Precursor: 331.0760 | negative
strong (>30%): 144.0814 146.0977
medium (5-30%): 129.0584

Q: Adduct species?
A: [M-H]-
Q: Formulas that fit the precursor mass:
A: C16H16N2O4S (+0.6 ppm), C13H20ClF3O2S (+2.4 ppm), C12H23F2O2PS2 (-3.7 ppm); 87 CHNOPSFCl formulas within 10 ppm
Q: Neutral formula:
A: C16H16N2O4S
Q: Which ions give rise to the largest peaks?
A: 146.0977 C10H12N-, 144.0814 C10H10N-, 129.0584 C9H7N-
Q: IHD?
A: 10
Q: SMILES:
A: CCc1ccc2c(c1)CCN2S(=O)(=O)c1cc(C(=O)O)ccn1
Q: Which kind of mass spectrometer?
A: Bruker timsTOF Pro 2
Q: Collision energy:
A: 60 eV
Q: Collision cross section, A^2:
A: 177.1
